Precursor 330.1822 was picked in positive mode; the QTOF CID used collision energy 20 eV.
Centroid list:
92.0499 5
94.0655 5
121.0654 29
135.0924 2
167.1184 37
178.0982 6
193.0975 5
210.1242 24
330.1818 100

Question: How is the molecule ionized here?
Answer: [M+H]+
Question: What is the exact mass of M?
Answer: 329.1739
Question: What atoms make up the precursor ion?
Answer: C18H24N3O3+
Question: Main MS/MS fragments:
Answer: 210.1242 C10H16N3O2+, 178.0982 C9H12N3O+, 167.1184 C9H15N2O+, 121.0654 C8H9O+, 94.0655 C6H8N+
Question: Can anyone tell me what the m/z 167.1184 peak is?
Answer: C9H15N2O+
Question: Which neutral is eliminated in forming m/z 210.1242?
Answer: C8H8O
Question: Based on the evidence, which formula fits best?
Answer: C18H23N3O3
Question: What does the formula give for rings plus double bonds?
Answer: 9
Question: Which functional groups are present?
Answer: methoxy; urea; pyridine; furan
Question: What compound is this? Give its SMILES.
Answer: COCCN(Cc1cccnc1)C(=O)NC1CCCc2occc21
Question: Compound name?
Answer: 1-(2-methoxyethyl)-1-[(pyridin-3-yl)methyl]-3-(4,5,6,7-tetrahydro-1-benzofuran-4-yl)urea
